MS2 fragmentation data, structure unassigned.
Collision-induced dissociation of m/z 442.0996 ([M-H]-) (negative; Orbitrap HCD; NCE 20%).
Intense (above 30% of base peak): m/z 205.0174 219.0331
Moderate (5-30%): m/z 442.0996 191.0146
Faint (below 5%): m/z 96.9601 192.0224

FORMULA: C22H22ClN3O3S
SMILES: O=c1ccc(-c2ccc(Cl)cc2)nn1CCNS(=O)(=O)c1ccc2c(c1)CCCC2
